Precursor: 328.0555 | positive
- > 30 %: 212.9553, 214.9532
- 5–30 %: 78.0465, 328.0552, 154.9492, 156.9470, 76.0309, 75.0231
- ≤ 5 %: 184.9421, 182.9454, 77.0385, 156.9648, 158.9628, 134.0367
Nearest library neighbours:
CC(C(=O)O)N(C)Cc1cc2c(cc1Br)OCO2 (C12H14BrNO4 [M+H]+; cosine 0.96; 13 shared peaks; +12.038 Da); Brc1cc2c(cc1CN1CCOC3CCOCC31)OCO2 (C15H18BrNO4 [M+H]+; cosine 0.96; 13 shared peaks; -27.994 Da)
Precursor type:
[M+H]+
Molecular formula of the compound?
C14H18BrNO3
Which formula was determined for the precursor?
C14H19BrNO3+
Exercise: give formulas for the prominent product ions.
212.9553 C8H6BrO2+, 154.9492 C6H4Br+, 78.0465 C6H6+, 76.0309 C6H4+, 75.0231 C6H3+
List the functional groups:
tertiary amine; benzene ring; morpholine; aryl bromide
Give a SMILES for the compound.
CC1CN(Cc2cc3c(cc2Br)OCO3)CC(C)O1
Q: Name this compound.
4-[(6-bromo-1,3-dioxaindan-5-yl)methyl]-2,6-dimethylmorpholine
Which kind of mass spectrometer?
Bruker timsTOF Pro 2
CE:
20/40/60 eV combined
Collision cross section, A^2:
163.4
